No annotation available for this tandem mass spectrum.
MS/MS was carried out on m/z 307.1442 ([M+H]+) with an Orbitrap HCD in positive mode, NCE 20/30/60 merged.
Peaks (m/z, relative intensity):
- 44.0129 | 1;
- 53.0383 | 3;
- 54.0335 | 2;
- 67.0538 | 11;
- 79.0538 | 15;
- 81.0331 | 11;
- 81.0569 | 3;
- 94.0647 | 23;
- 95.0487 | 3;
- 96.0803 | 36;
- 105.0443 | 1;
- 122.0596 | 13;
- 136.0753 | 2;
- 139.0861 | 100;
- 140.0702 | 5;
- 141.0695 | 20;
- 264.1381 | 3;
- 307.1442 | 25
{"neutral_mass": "306.1368", "precursor_ion": "C19H19N2O2+", "fragments": "141.0695 C11H9+; 139.0861 C7H11N2O+; 122.0596 C7H8NO+; 96.0803 C6H10N+; 94.0647 C6H8N+", "formula": "C19H18N2O2", "rdbe": "12", "groups": "amide, benzene ring", "smiles": "O=C(Cc1cccc2ccccc12)Nc1onc2c1CCCC2"}
